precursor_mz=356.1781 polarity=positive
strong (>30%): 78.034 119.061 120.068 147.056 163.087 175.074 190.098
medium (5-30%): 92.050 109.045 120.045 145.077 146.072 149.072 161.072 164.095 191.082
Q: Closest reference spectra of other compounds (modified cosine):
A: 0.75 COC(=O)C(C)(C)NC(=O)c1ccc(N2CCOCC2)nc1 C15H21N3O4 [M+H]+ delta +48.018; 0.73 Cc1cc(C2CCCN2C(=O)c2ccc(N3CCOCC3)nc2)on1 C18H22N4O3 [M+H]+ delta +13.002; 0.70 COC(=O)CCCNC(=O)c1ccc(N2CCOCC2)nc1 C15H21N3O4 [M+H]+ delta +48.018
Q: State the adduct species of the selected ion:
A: [M+H]+
Q: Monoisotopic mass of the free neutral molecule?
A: 355.1696
Q: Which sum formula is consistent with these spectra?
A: C20H22FN3O2
Q: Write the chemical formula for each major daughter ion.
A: 190.098 C10H12N3O+, 163.087 C9H11N2O+, 147.056 C8H7N2O+, 120.068 C7H8N2+, 119.061 C7H7N2+
Q: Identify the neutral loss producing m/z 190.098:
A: C10H11FO
Q: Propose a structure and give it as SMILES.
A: O=C(NC1CC(c2ccccc2F)C1)c1ccc(N2CCOCC2)nc1
Q: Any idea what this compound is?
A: 6-(morpholin-4-yl)-N-[(1r,3r)-3-(2-fluorophenyl)cyclobutyl]pyridine-3-carboxamide
Q: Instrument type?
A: Bruker timsTOF Pro 2
Q: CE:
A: 60 eV
Q: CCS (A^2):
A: 199.9
